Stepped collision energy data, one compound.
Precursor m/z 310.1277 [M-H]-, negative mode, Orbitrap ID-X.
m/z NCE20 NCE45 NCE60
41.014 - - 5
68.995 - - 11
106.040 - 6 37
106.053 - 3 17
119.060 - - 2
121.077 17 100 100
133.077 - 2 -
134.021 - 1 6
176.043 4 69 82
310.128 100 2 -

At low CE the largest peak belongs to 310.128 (C14H15F3N5-); by high CE, 121.077 (C7H9N2-) is largest.
Annotate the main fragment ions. 121.077 C7H9N2-
Formula: C14H16F3N5
Enter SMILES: Cc1cc(C(F)(F)F)nc(N2CCC(c3ncc[nH]3)CC2)n1
